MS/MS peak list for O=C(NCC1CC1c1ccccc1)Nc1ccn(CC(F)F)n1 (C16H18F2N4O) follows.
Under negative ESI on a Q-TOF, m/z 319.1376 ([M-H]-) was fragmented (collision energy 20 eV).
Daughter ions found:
| m/z | rel. int. |
|---|---|
| 78.035 | 6 |
| 81.034 | 6 |
| 106.040 | 10 |
| 146.053 | 100 |
| 147.061 | 2 |
Collision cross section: 179.9
